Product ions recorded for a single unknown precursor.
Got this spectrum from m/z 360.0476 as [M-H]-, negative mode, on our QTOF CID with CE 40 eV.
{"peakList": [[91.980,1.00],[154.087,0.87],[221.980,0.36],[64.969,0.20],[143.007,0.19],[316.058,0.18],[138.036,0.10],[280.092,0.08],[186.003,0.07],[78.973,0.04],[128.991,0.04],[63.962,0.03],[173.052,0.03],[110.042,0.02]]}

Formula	C15H17ClFNO4S
Smiles	O=C(O)C1CN(S(=O)(=O)Cc2cc(F)ccc2Cl)CC1C1CC1
